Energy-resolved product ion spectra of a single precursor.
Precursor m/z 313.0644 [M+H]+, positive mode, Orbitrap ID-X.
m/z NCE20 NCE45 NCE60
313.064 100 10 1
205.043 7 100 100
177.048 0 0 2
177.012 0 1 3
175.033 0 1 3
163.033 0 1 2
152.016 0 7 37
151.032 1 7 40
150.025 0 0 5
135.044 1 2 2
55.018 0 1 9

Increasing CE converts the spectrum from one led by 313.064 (C16H13N2O3S+) to one led by 205.043 (C10H9N2OS+).
Question: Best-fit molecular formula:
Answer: C16H12N2O3S
Question: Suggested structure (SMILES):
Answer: O=C(Nc1ccc2ncsc2c1)C1COc2ccccc2O1
